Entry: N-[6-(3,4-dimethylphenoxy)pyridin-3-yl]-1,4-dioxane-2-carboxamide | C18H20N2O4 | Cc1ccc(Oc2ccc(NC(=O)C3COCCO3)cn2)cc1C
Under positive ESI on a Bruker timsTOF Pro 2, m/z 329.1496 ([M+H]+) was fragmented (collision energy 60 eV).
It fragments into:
dominant (>30%) at m/z 77.0386, 79.0545, 103.0546, 105.0701, 241.0972.
intermediate (5-30%) at m/z 91.0542, 137.0348, 239.1183.
CCS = 187.3
